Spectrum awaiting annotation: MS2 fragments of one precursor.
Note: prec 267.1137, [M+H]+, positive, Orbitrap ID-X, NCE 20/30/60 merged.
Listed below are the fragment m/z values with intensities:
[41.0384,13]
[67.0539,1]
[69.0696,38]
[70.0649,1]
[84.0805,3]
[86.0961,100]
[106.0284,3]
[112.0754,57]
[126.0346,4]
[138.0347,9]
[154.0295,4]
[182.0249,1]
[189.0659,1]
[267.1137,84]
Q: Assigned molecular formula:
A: C13H15FN2O3
Q: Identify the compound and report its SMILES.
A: O=C(O)c1ccc(NC(=O)N2CCCCC2)c(F)c1
